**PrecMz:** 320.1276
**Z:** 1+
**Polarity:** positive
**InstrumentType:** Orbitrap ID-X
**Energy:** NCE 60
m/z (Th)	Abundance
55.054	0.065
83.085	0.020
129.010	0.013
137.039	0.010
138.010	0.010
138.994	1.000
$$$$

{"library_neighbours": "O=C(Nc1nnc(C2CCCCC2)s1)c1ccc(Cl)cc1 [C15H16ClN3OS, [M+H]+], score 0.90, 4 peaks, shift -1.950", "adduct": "[M+H]+", "formula": "C15H18ClN5O", "smiles": "O=C(NCc1nnnn1C1CCCCC1)c1ccccc1Cl"}
